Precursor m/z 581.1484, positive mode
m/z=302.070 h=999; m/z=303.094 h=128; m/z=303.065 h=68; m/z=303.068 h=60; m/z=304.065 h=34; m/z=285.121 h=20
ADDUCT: [2M+Na]+
FORMULA: C11H13N5O2S
INSTRUMENT: Bruker timsTOF Pro 2
COLLISION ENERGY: 20 eV
